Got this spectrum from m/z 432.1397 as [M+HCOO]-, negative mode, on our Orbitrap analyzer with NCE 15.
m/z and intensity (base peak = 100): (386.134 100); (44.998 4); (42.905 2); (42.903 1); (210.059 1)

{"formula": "C20H22FN3O2S", "smiles": "Cn1nc(-c2ccc(F)cc2)cc1C(=O)NCCC(CCO)c1cccs1"}
